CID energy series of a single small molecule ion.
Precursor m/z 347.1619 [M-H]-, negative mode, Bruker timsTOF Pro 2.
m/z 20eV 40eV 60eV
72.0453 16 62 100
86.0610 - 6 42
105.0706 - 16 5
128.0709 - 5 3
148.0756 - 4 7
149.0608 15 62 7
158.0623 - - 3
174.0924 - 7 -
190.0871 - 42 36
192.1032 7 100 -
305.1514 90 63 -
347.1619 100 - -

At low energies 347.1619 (C18H23N2O5-) dominates the spectrum; 72.0453 (C3H6NO-) does so at high energies.
Fragments: 305.1514 C16H21N2O4-, 192.1032 C11H14NO2-, 190.0871 C11H12NO2-, 105.0706 C8H9-, 86.0610 C4H8NO-, 72.0453 C3H6NO-
Formula: C18H24N2O5
Smiles: CCc1ccccc1C(=O)N1CCOC(CN(CC(=O)O)C(C)=O)C1
Name: 2-(N-{[4-(2-ethylbenzoyl)morpholin-2-yl]methyl}acetamido)acetic acid
